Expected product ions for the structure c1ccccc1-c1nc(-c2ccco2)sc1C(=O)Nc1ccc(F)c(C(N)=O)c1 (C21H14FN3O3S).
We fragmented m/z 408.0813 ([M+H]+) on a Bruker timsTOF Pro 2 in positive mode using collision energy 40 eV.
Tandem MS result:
133.011 19
161.006 2
164.015 11
200.053 6
226.033 8
228.048 13
254.028 100
391.055 25
